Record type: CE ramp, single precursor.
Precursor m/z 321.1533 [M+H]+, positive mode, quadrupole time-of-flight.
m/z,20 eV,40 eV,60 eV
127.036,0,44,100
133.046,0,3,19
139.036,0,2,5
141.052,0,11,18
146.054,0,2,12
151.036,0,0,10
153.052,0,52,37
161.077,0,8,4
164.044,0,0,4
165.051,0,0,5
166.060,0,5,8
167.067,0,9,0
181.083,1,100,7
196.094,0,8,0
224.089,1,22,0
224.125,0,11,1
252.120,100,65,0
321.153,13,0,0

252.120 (C14H16F2NO+) dominates at low energy and 127.036 (C7H5F2+) at high energy.
{"fragments": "252.120 C14H16F2NO+; 224.125 C13H16F2N+; 224.089 C12H12F2NO+; 181.083 C11H11F2+; 153.052 C9H7F2+; 141.052 C8H7F2+; 127.036 C7H5F2+", "formula": "C16H18F2N4O", "smiles": "O=C(CCn1ccnn1)N1CCC(c2cccc(F)c2F)CC1"}
